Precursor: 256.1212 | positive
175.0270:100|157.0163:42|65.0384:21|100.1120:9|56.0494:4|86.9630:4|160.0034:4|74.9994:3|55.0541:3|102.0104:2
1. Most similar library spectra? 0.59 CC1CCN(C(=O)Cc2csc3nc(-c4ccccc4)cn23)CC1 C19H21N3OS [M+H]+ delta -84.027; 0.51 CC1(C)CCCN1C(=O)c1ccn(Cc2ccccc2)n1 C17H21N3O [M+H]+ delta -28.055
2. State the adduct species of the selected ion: [M+H]+
3. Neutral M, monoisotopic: 255.1138
4. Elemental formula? C12H18ClN3O
5. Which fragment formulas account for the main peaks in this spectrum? 157.0163 C6H6ClN2O+, 100.1120 C6H14N+, 65.0384 C5H5+, 56.0494 C3H6N+, 55.0541 C4H7+
6. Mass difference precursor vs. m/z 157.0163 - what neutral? C6H13N
7. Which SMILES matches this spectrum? CCc1n[nH]c(C(=O)N2CCCCCC2)c1Cl
8. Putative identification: 1-(4-chloro-3-ethyl-1H-pyrazole-5-carbonyl)azepane
9. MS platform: Orbitrap ID-X
10. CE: NCE 60
